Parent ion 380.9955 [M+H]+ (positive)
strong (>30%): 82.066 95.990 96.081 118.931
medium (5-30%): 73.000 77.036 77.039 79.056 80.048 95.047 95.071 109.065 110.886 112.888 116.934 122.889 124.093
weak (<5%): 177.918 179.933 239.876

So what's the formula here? C12H17BrN2O3S2
Deduced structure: Cc1nc(S(=O)(=O)N2CCC3(CCCOC3)C2)sc1Br
MS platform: Bruker timsTOF Pro 2
Which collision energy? 60 eV
Collision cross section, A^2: 168.6
